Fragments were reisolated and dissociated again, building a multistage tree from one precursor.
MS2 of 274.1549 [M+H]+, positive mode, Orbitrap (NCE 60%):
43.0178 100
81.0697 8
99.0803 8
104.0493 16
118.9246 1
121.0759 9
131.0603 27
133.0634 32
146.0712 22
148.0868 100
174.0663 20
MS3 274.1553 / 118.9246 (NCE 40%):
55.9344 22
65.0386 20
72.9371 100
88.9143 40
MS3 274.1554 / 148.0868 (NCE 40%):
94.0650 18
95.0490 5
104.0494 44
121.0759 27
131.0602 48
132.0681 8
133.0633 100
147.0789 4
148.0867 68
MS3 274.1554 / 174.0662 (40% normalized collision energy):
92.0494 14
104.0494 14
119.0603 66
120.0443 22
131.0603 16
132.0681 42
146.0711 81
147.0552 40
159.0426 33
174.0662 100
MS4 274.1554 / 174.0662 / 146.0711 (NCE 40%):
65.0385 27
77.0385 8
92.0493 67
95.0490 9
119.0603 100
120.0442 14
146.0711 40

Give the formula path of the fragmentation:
C15H20N3O2+, minus C7H10O2 gives C8H10N3+
C15H20N3O2+, minus C6H12O gives C9H8N3O+, minus CO gives C8H8N3+
- Predicted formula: C15H19N3O2
- Name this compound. 3,5-dimethyl-N-(4-methyl-1H-indazol-6-yl)oxolane-2-carboxamide
- What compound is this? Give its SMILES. Cc1cc(NC(=O)C2OC(C)CC2C)cc2[nH]ncc12
